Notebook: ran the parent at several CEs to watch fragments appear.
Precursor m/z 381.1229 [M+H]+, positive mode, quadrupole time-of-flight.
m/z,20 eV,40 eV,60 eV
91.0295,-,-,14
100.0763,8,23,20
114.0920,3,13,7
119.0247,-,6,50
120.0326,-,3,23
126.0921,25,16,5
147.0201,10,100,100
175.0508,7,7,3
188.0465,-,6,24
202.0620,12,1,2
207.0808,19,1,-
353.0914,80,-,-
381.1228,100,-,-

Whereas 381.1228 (C16H21N4O5S+) is the most intense fragment under gentle conditions, 147.0201 (C7H3N2O2+) prevails under harsh ones.
Annotate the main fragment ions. 353.0914 C14H17N4O5S+; 202.0620 C10H8N3O2+; 188.0465 C9H6N3O2+; 147.0201 C7H3N2O2+; 120.0326 C6H4N2O+; 119.0247 C6H3N2O+; 91.0295 C5H3N2+. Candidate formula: C16H20N4O5S. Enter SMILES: CCc1noc2ncc(C(=O)N3CC(S(=O)(=O)N4CCOCC4)C3)cc12.
